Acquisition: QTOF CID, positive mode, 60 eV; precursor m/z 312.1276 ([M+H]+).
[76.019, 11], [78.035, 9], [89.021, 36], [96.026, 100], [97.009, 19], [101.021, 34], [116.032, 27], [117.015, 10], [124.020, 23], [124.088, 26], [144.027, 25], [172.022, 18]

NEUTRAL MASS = 311.1194
CANDIDATE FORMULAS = C17H23Cl2N (-1.4 ppm), C14H19FN3O2P (+1.4 ppm), C13H15F2N5O2 (+3.0 ppm), C8H16ClF2N9 (+5.8 ppm); 34 CHNOPSFCl formulas within 10 ppm
FORMULA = C13H15F2N5O2
GROUPS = amide, pyridine
SMILES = CC(C)c1nnc(CNC(=O)c2ccnc(OC(F)F)c2)[nH]1
NAME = 2-(difluoromethoxy)-N-{[5-(propan-2-yl)-4H-1,2,4-triazol-3-yl]methyl}pyridine-4-carboxamide
